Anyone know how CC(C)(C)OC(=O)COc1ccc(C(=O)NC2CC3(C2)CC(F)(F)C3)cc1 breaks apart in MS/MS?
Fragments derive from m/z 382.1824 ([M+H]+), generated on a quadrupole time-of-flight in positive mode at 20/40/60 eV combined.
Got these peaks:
(382.183,55) <C20H26F2NO4+>
(326.121,100) <C16H18F2NO4+>
(196.061,23) <C9H10NO4+>
(179.035,74) <C9H7O4+>
(150.055,3) <C8H8NO2+>
(121.029,26) <C7H5O2+>
(111.061,15) <C7H8F+>
(109.045,24) <C7H6F+>
(107.050,12) <C7H7O+>
(95.030,4) <C6H4F+>
(91.055,16) <C7H7+>
(77.039,4) <C6H5+>
Ion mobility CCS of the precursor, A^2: 208.1
